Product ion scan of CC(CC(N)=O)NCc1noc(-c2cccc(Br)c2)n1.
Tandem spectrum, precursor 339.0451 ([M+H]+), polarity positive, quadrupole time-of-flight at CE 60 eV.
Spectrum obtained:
154.950  100 (C6H4Br+), 181.961  9, 182.947  46
